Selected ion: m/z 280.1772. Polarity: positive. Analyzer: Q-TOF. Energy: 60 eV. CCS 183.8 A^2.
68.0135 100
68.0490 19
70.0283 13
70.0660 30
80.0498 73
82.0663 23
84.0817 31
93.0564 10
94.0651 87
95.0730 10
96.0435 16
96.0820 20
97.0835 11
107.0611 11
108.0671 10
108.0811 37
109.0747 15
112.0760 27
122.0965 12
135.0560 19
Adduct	[M+H]+
Candidate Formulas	C13H21N5O2 (+1.4 ppm), C10H22FN5O3 (-2.7 ppm), C8H22ClN9 (+4.5 ppm), C11H26N3O3P (-4.5 ppm), C12H25NO6 (+6.2 ppm); 7 CHNOPSFCl formulas within 10 ppm
Formula	C13H21N5O2
Precursor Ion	C13H22N5O2+
Smiles	CCn1nncc1C(=O)N1CCOC2CCN(C)CC21
